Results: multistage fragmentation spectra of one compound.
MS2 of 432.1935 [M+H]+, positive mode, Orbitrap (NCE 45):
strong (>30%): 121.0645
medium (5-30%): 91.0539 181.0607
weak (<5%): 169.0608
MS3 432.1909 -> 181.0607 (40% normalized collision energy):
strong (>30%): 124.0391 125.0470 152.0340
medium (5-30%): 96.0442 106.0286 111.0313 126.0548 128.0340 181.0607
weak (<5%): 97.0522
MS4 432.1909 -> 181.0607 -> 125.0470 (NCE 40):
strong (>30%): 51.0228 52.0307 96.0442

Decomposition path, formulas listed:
C25H26N3O4+ -(C17H17NO)-> C8H9N2O3+ -(C2H2NO)-> C6H7NO2+
Question: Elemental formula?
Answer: C25H25N3O4
Question: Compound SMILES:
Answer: COc1cccc(COc2cn(C)c(C(=O)NCCc3c[nH]c4ccccc34)cc2=O)c1
